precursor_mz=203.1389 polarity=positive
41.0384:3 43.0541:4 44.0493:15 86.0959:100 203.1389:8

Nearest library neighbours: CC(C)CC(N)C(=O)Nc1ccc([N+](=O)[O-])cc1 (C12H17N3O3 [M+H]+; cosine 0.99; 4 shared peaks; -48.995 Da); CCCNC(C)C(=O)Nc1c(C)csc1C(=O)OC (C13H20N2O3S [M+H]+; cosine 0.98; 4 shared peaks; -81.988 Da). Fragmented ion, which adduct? [M+H]+. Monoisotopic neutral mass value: 202.1317. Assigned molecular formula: C9H18N2O3. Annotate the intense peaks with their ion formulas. 86.0959 C5H12N+; 44.0493 C2H6N+; 43.0541 C3H7+. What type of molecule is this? Organic acids and derivatives / Carboxylic acids and derivatives. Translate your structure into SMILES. CC(C)CC(N)C(=O)NC(C)C(=O)O. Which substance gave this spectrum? L-Leucyl-L-alanine. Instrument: Orbitrap ID-X. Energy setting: NCE 15/20/60 merged.
